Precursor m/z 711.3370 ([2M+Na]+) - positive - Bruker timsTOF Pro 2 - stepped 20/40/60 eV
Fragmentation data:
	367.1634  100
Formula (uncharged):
C19H24N2O4
Looking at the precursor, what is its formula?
C38H48N4NaO8+
What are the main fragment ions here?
367.1634 C19H24N2NaO4+
Calculate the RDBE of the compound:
9
